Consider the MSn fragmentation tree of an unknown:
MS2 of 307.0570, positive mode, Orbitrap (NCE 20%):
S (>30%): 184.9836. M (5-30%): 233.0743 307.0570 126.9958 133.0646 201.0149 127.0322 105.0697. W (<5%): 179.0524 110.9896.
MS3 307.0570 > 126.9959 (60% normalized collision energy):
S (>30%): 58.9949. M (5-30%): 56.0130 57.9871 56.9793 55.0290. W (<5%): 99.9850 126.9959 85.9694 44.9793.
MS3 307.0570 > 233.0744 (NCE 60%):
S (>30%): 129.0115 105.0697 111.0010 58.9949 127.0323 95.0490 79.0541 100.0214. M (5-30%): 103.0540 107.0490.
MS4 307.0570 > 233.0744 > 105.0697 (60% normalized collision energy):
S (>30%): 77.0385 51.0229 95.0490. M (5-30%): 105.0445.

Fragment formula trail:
C14H15N2O2S2+ -(C10H12OS)-> C4H3N2OS+
C14H15N2O2S2+ -(C2H2OS)-> C12H13N2OS+ -(C4H4N2OS)-> C8H9+
Ion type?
[M+H]+
What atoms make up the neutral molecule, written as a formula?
C14H14N2O2S2
Identify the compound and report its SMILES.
CCOc1ccccc1C1SCC(=O)N1c1nccs1
